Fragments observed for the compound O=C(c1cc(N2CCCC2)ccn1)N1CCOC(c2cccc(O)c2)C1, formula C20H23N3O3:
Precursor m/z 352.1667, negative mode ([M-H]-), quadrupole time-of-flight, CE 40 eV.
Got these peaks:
Dominant (above 30% of base peak): 135.0444 [C8H7O2-]	191.0826 [C10H11N2O2-]	352.1666 [C20H22N3O3-] | Intermediate (5-30%): 107.0500 [C7H7O-]	121.0289 [C7H5O2-]	160.0758 [C10H10NO-]	298.1179 [C16H16N3O3-]	324.1355 [C18H18N3O3-] | Minor (below 5%): 119.0507 [C8H7O-]	132.0451 [C8H6NO-]	137.0362	147.0928 [C9H11N2-]	160.0405 [C9H6NO2-]	163.0516 [C8H7N2O2-]	204.0667 [C11H10NO3-]	283.1090 [C16H15N2O3-]	310.1200 [C17H16N3O3-]
Ion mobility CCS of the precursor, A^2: 181.1
